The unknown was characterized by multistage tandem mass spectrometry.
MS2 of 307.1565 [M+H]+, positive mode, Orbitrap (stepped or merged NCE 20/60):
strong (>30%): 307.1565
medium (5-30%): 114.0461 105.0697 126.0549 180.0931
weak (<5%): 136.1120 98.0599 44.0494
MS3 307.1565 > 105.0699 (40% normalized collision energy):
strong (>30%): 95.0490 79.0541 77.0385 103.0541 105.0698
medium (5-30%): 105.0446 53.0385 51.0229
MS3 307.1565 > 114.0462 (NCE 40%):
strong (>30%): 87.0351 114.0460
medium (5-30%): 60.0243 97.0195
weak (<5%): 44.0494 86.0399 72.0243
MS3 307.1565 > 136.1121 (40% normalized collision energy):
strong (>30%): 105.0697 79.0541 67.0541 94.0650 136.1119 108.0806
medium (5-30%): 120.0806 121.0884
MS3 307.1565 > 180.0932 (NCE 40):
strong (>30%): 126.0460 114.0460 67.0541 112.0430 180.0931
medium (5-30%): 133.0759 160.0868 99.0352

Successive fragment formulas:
C15H20FN4O2+ -(C7H11FN4O2)-> C8H9+
C15H20FN4O2+ -(C11H15NO2)-> C4H5FN3+
C15H20FN4O2+ -(C6H6FN3O2)-> C9H14N+
C15H20FN4O2+ -(C6H9NO2)-> C9H11FN3+
Which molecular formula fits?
C15H19FN4O2
Connectivity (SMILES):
CN1CC2(CC3CCC(C2)N3c2ncncc2F)OCC1=O
Compound:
8-(5-fluoropyrimidin-4-yl)-4'-methyl-8-azaspiro[bicyclo[3.2.1]octane-3,2'-morpholin]-5'-one
